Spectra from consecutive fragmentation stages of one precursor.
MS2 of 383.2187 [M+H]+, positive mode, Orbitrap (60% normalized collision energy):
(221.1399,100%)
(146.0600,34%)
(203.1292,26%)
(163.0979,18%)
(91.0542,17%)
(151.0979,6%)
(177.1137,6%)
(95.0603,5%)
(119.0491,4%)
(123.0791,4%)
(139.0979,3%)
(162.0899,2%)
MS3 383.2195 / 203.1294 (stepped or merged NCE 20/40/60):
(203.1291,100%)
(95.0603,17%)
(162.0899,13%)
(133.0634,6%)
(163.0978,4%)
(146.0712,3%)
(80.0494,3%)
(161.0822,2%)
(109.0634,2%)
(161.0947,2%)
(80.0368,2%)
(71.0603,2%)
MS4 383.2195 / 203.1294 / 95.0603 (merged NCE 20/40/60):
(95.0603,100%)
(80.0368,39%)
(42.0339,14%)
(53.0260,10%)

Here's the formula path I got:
C20H27N6O2+, minus C9H12N2O2 gives C11H15N4+, minus C6H8N2 gives C5H7N2+
1. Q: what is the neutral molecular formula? C20H26N6O2
2. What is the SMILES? COc1ccc(CNCC2CC(O)CN2c2cc(N(C)C)ncn2)cc1C#N
